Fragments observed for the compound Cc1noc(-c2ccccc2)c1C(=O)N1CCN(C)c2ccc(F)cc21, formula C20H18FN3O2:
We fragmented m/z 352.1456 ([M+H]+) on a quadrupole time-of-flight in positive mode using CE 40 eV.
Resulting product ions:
77.0387:15 105.0339:100 150.0590:3 165.0828:9 186.0558:27
CCS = 174.3
